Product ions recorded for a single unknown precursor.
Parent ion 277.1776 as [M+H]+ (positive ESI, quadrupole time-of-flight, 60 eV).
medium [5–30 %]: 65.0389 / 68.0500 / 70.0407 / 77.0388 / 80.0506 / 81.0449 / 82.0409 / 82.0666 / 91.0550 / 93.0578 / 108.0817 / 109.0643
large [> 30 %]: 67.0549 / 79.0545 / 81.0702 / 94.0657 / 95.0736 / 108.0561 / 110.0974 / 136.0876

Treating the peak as [M+H]+ leaves a neutral of 277.1776 - 1.0073 = 276.1703 Da.
Considering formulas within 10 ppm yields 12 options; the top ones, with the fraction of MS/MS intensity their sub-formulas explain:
C13H20N6O +1.7 ppm, 100%
C10H21FN6O2 -2.5 ppm, 80%
C11H25N4O2P -4.3 ppm, 80%
C12H24N2O5 +6.5 ppm, 48%
C17H24O3 -8.0 ppm, 52%
Selected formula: C13H20N6O (error +1.7 ppm, RDBE 7).
Assign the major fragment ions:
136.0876 C7H10N3+, loss of C6H11N3O
110.0974 C7H12N+, loss of C6H9N5O
108.0561 C5H6N3+, loss of C8H15N3O
95.0736 C6H9N+, loss of C7H12N5O
94.0657 C6H8N+, loss of C7H13N5O
81.0702 C6H9+, loss of C7H12N6O
79.0545 C6H7+, loss of C7H14N6O
77.0388 C6H5+, loss of C7H16N6O
67.0549 C5H7+, loss of C8H14N6O
Output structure CCc1nc(CN2CCCC(Cn3cncn3)C2)no1, formula C13H20N6O.
